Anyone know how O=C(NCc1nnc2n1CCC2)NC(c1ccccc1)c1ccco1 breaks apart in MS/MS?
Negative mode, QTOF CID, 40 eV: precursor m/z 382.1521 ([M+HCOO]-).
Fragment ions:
major, over 30%:
154.0663 [C11H8N-], 172.0776 [C11H10NO-]
moderate, 5 to 30%:
156.0572
